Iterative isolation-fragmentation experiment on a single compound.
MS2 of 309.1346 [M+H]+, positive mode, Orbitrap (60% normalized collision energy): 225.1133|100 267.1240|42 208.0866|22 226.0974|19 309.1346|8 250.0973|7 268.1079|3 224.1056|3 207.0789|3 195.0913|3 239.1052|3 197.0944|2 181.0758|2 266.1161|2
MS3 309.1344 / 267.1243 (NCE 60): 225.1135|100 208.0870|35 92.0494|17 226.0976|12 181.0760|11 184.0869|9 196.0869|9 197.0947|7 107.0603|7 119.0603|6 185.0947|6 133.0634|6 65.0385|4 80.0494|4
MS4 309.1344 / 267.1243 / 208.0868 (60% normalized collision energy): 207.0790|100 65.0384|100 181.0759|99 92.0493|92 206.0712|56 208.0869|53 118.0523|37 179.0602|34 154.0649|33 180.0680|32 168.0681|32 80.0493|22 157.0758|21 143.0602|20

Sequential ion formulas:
C17H17N4O2+, minus C2H2O gives C15H15N4O+, minus C2H5NO gives C13H10N3+
1. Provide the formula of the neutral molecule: C17H16N4O2
2. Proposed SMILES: n1c(-c2cc(NC(C)=O)cc(NC(C)=O)c2)[nH]c2ccccc12
